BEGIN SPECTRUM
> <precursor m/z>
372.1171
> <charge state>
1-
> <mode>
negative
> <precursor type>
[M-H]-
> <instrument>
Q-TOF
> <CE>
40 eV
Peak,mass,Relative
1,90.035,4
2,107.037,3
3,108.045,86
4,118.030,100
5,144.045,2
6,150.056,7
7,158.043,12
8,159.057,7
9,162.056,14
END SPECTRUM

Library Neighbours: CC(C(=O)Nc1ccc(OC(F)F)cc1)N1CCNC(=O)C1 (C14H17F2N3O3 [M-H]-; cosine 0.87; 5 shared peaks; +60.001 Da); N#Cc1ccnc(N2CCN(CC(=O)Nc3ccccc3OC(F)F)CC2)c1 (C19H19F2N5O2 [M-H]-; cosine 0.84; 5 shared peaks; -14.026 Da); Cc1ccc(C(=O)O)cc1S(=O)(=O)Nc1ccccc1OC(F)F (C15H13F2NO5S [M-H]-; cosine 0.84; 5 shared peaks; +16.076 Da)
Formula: C19H17F2N3O3
Fragments: 162.056 C9H8NO2-, 118.030 C7H4NO-, 108.045 C6H6NO-
Groups: amide, benzene ring
Smiles: O=C(CCCc1nc(-c2ccccc2)no1)Nc1ccccc1OC(F)F
